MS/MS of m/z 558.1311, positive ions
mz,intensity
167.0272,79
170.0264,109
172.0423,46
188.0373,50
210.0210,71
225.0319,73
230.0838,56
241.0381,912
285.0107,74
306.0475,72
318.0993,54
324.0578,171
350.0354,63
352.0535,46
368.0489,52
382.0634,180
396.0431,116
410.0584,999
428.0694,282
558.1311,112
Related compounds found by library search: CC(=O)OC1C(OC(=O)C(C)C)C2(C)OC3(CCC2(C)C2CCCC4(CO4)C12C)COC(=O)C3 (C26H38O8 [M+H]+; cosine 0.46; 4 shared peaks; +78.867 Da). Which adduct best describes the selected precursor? [M+H]+. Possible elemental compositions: C24H27Cl2F2N5O2S (+1.4 ppm), C21H27N5O9S2 (-2.1 ppm), C12H26F6N7O7PS (-3.2 ppm), C16H25ClFN9O8S (+3.4 ppm); 322 CHNOPSFCl formulas within 5 ppm. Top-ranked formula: C21H27N5O9S2. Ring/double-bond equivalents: 11. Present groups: ester; amide; lactam; methoxy; thioether; thiazole. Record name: cefpodoxime proxetil. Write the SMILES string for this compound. C1(NC(=O)C(=NOC)c2csc(N)n2)C(=O)N2C(C(=O)OC(C)OC(=O)OC(C)C)=C(COC)CSC12. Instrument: Orbitrap ID-X. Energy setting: NCE 15%.
